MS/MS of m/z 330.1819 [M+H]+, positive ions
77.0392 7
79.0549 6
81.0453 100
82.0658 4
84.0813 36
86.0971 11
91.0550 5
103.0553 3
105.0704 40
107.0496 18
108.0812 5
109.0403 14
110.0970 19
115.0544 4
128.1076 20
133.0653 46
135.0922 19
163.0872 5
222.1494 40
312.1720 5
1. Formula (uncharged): C18H23N3O3
2. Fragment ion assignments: 133.0653 C9H9O+, 105.0704 C8H9+, 81.0453 C4H5N2+
3. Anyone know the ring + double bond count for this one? 9
4. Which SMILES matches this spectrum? CC1(C)CN(C(=O)Cc2ccn[nH]2)CC(COc2ccccc2)O1
5. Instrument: Bruker timsTOF Pro 2
6. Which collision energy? 40 eV
7. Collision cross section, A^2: 183.8
